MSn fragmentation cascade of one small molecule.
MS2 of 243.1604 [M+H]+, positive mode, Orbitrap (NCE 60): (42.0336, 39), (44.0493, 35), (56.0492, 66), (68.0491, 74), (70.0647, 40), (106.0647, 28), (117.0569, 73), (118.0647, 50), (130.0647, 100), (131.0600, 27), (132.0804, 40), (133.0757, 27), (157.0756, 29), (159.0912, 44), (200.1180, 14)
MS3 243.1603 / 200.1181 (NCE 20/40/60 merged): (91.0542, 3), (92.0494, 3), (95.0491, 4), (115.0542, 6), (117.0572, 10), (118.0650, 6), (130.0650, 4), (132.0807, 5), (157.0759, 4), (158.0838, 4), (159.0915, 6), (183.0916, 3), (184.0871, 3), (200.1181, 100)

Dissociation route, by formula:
C14H19N4+, minus C2H5N gives C12H14N3+
Assigned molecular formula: C14H18N4. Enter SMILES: Cc1cc(N2CCNCC2)n(-c2ccccc2)n1.
